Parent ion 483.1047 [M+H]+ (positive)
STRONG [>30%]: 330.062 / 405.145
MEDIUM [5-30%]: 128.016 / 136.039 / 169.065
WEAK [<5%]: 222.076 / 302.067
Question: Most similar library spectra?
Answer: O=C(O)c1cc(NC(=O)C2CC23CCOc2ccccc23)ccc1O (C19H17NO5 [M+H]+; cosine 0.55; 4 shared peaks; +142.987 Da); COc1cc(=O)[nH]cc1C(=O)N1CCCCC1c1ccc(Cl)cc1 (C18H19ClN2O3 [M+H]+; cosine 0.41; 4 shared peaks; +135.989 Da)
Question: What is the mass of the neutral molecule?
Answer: 482.0970
Question: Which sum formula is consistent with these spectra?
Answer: C24H22N2O5S2
Question: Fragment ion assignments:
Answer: 405.145 C23H21N2O5+, 330.062 C17H16NO2S2+, 169.065 C12H9O+, 136.039 C7H6NO2+, 128.016 C5H6NOS+
Question: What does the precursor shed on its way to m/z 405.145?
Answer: CH2S2
Question: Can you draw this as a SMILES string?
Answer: CC(=Cc1ccccc1)C=C1SC(=S)N(CCCC(=O)Nc2ccc(C(=O)O)c(O)c2)C1=O
Question: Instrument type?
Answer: Orbitrap ID-X
Question: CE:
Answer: 15% (normalized)
